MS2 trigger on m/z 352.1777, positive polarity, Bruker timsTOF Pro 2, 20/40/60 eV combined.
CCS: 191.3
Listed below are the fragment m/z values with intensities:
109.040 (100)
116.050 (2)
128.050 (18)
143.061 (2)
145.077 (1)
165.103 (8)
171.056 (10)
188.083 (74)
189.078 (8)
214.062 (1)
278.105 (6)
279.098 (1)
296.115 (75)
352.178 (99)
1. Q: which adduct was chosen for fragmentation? [M+H]+
2. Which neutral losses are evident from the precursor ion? C4H8 (butene) to 296.115
3. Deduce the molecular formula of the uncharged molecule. C19H21N5O2
4. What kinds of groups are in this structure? amide, benzene ring, pyridine, pyrazole
5. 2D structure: Cc1cc(C(=O)Nc2cc(C(N)=O)c3ccccc3n2)nn1C(C)(C)C
